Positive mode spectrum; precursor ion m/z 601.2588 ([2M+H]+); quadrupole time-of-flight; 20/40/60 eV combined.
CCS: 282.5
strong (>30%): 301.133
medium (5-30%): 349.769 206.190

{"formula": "C12H20N4O3S"}
